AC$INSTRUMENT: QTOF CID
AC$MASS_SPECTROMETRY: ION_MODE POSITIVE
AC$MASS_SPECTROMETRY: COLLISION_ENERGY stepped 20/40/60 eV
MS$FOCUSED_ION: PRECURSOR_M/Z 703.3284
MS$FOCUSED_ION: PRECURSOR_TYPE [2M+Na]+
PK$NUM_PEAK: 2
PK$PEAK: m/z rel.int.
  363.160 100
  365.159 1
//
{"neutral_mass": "340.1699", "formula": "C19H21FN4O"}
